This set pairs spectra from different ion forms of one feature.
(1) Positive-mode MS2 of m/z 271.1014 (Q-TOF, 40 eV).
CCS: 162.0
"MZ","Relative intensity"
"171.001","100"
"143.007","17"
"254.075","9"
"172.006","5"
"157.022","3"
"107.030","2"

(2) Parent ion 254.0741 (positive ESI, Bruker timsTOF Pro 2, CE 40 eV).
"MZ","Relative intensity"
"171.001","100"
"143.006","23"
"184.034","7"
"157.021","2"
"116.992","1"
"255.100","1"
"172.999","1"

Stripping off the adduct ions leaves 270.0941 from 271.1014 as [M+H]+, 270.0934 from 254.0741 as [M+H-NH3]+.
Elemental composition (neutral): C13H16ClFN2O. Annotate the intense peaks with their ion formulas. from the [M+H]+ precursor, 254.075 C13H14ClFNO+, 171.001 C8H5ClFO+, 143.007 C7H5ClF+. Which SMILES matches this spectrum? Cc1cc(C(=O)N2CCCC2CN)c(Cl)cc1F.
